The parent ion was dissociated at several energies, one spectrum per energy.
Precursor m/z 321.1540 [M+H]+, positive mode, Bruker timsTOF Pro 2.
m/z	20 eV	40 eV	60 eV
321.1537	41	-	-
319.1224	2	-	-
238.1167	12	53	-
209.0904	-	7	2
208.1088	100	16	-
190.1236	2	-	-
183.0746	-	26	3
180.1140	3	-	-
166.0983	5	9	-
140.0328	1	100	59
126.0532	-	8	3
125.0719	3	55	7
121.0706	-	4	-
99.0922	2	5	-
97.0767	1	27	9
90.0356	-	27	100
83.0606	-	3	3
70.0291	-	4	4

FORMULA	C13H19F3N4O2
SMILES	C(F)(F)(F)CN(C)C(=O)N1CCN(Cc2cc(C)on2)CC1
